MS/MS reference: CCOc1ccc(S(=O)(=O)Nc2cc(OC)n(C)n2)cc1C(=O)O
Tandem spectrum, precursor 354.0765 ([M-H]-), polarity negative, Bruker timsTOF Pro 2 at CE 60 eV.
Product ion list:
tall (over 30%)	76.0324 [C6H4-] / 92.0271 [C4H2N3-] / 92.0509 / 93.0350 [C6H5O-] / 108.0220 [C4H2N3O-] / 111.0437 [C6H7O2-] / 121.0290 [C7H5O2-] / 156.0126 [C6H6NO2S-]
CCS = 173.1
